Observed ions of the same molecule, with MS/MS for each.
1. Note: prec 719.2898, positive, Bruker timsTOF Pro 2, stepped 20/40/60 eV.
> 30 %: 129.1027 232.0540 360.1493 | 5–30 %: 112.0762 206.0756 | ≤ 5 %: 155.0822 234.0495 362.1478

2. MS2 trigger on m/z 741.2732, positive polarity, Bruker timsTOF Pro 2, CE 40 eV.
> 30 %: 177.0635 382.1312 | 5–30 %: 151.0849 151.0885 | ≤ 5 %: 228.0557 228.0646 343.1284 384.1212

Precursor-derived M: 359.1413 from 719.2898 as [2M+H]+, 359.1420 from 741.2732 as [2M+Na]+.
What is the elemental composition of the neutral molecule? C17H21N5O2S
Dominant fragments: from the [2M+H]+ precursor, 232.0540 C11H10N3OS+; 206.0756 C10H12N3S+; 129.1027 C6H13N2O+; 112.0762 C6H10NO+
Which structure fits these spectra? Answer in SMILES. Cc1cc(C)cc(-c2nnc(NC(=O)NC3CCC(=O)N(C)C3)s2)c1
